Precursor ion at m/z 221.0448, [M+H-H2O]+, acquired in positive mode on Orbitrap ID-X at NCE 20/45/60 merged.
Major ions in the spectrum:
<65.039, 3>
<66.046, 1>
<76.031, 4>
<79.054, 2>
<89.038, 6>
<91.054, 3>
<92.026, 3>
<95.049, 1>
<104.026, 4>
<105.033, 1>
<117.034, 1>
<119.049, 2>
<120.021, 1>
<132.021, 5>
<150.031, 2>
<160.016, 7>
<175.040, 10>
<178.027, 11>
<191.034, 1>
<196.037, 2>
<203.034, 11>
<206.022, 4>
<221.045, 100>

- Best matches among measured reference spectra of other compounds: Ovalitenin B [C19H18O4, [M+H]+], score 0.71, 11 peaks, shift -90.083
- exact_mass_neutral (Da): 238.0477
- Candidate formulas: C7H6F4N4O (+1.3 ppm), C11H10O6 (+1.5 ppm), C9H12F2O3S (+2.4 ppm); 9 CHNOPSFCl formulas within 5 ppm
- Deduce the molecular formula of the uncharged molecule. C11H10O6
- Elemental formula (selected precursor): C11H9O5+
- Major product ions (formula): 206.022 C10H6O5+, 203.034 C11H7O4+, 178.027 C9H6O4+, 175.040 C10H7O3+, 160.016 C9H4O3+, 132.021 C8H4O2+, 89.038 C7H5+, 76.031 C6H4+
- Hallmark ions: 91.054 = benzyl/tropylium
- Which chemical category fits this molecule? Benzene and substituted derivatives / Benzoic acids and derivatives
- Canonical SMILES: COc1cc2c(c(O)c1C(=O)O)C(=O)OCC2
